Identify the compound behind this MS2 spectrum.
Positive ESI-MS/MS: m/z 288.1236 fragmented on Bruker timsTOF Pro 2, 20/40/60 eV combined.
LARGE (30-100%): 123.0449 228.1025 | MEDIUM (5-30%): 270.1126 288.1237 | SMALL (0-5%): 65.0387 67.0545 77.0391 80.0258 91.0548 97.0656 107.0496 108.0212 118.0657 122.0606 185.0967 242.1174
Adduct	[M+H]+
Neutral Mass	287.1158
Formula	C16H17NO4
Rdbe	9
Groups	carboxylic acid; amide; benzene ring; furan
Smiles	c1(CC)ccc(C(=O)Nc2ccc(CCC(=O)O)cc2)o1
Name	3-[4-(5-ethylfuran-2-amido)phenyl]propanoic acid
